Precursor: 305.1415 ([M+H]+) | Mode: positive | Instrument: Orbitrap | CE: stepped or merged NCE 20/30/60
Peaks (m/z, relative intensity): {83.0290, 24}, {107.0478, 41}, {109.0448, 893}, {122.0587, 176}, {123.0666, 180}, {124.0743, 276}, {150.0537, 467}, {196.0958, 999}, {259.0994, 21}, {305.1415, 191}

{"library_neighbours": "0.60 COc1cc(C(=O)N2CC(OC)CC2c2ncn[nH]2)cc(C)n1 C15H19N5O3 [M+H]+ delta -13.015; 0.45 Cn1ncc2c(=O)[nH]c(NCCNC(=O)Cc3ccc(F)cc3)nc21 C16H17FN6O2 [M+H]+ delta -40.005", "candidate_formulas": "C10H20F4N4S (-0.8 ppm), C15H17FN4O2 (+2.2 ppm), C15H25FOS2 (+3.7 ppm); 14 CHNOPSFCl formulas within 5 ppm", "formula": "C15H17FN4O2", "fragments": "196.0958 C8H12N4O2+; 150.0537 C6H6N4O+; 124.0743 C5H8N4+; 123.0666 C5H7N4+; 122.0587 C5H6N4+; 109.0448 C7H6F+; 107.0478 C5H5N3+", "diagnostic_ions": "109.0448 = fluorobenzyl", "class": "Benzylamines", "smiles": "CCOC(=O)Nc1ccc(NCc2ccc(F)cc2)nc1N", "name": "Flupirtine"}
